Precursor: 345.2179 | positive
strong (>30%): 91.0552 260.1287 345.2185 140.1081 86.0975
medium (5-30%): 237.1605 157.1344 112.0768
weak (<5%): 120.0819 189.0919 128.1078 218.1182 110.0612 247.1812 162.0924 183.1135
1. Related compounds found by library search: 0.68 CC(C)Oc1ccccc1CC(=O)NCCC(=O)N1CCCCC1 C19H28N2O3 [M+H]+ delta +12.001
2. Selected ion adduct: [M+H]+
3. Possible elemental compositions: C12H30ClFN6O2 (+1.0 ppm), C20H28N2O3 (+1.8 ppm), C20H31ClF2 (+6.9 ppm); 27 CHNOPSFCl formulas within 10 ppm
4. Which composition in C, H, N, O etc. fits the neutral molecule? C20H28N2O3
5. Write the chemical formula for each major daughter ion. 260.1287 C15H18NO3+, 237.1605 C13H21N2O2+, 140.1081 C8H14NO+, 91.0552 C7H7+, 86.0975 C5H12N+
6. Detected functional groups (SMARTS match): amide; benzene ring; piperidine
7. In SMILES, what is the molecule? O=C(NCCC(=O)N1CCCCC1)C1CC(OCc2ccccc2)C1
8. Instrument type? Bruker timsTOF Pro 2
9. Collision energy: 20/40/60 eV combined
10. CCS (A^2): 183.9
